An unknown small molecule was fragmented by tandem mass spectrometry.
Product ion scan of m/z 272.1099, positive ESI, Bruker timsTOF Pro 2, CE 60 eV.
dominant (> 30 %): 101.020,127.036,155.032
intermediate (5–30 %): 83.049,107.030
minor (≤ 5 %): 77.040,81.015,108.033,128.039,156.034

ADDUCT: [M+H]+
NEUTRAL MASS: 271.1020
PRECURSOR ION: C13H16F2NO3+
FRAGMENTS: 155.032 C8H5F2O+, 127.036 C7H5F2+, 83.049 C5H7O+
FORMULA: C13H15F2NO3
RDBE: 6
GROUPS: amide; alcohol; benzene ring; aryl fluoride
SMILES: O1CCC(O)(CNC(=O)c2cc(C)c(F)cc2F)C1
